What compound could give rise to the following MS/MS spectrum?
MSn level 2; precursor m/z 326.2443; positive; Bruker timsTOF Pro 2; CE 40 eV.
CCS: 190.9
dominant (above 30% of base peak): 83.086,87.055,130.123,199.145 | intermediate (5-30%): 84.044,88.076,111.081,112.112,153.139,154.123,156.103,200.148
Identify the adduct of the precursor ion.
[M+H]+
Anyone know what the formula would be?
C17H31N3O3
Resolved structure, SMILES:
CCC1CN(C(=O)NCCNC(=O)CC2CCCC2)CC(C)O1
Which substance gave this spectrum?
2-cyclopentyl-N-{2-[(2-ethyl-6-methylmorpholine-4-carbonyl)amino]ethyl}acetamide
